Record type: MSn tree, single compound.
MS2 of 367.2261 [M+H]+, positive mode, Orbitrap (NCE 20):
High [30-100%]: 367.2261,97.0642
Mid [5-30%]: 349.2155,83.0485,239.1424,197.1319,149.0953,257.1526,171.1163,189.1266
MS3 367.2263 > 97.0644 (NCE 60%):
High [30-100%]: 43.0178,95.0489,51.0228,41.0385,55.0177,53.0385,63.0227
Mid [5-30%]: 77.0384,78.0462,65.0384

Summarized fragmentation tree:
C24H31O3+ -(C18H22O2)-> C6H9O+
Q: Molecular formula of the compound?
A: C24H30O3
Q: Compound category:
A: Steroids and steroid derivatives / Steroid lactones
Q: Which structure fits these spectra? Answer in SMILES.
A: CC12CCC(=O)C=C1C1CC1C1C2CCC2(C)C1C1CC1C21CCC(=O)O1
Q: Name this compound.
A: Drospirenone
Q: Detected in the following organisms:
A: Macaca fascicularis
